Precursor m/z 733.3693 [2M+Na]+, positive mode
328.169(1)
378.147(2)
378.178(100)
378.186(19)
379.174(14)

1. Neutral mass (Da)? 355.1896
2. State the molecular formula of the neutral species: C20H25N3O3
3. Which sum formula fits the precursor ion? C40H50N6NaO6+
4. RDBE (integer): 10
5. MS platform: Bruker timsTOF Pro 2
6. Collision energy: 60 eV
7. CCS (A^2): 264.9
